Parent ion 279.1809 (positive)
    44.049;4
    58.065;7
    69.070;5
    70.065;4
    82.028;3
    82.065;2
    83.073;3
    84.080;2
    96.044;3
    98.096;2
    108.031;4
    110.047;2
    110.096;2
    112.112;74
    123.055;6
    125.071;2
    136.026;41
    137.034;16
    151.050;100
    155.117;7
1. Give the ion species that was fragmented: [M+H]+
2. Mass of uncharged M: 278.1743
3. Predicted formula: C14H22N4O2
4. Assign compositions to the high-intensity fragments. 155.117 C8H15N2O+; 151.050 C7H7N2O2+; 137.034 C6H5N2O2+; 136.026 C6H4N2O2+; 123.055 C6H7N2O+; 112.112 C7H14N+; 69.070 C5H9+; 58.065 C3H8N+
5. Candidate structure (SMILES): COc1ccc(NC(=O)NCC2CCN(C)CC2)cn1
6. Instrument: Orbitrap ID-X
7. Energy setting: NCE 60%
